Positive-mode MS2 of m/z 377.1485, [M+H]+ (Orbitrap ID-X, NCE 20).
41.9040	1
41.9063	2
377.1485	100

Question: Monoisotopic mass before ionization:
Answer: 376.1415
Question: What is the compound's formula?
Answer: C17H21ClN6O2
